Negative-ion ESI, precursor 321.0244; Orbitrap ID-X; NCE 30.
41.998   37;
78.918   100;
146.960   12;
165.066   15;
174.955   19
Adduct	[M-H]-
Neutral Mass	322.0317
Formula	C14H15BrN2O2
Smiles	Cn1cccc1C(O)CNC(=O)c1ccccc1Br
